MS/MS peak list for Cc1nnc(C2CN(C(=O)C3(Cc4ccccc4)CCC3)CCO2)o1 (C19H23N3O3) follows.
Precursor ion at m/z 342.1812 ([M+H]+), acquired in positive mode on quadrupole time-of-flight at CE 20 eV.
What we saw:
{"msms": [[67.0543, 2, "C5H7+"], [91.0548, 14, "C7H7+"], [145.1019, 100, "C11H13+"], [170.0929, 11, "C7H12N3O2+"], [173.0963, 7, "C12H13O+"], [342.1819, 18, "C19H24N3O3+"]]}
Ion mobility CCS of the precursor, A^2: 170.5
